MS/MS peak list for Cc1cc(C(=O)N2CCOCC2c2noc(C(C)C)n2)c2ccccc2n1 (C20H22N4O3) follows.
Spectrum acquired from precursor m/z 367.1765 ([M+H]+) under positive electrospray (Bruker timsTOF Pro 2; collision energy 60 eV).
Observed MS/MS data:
m_z: 143.0733 I: 100; m_z: 142.0656 I: 59; m_z: 115.0547 I: 16; m_z: 185.0728 I: 10; m_z: 197.1082 I: 8; m_z: 168.0805 I: 6; m_z: 140.0501 I: 6; m_z: 101.0388 I: 6; m_z: 170.0610 I: 6; m_z: 184.0871 I: 5; m_z: 212.0831 I: 5; m_z: 157.0894 I: 4; m_z: 239.1184 I: 4
